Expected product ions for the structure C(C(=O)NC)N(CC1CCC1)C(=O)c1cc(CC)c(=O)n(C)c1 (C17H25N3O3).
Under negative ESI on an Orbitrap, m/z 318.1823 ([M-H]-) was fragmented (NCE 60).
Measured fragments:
>30%: [112.0273 135.0683 192.0897 204.1388]
5-30%: [69.0341 94.0296 175.0874 176.1075]
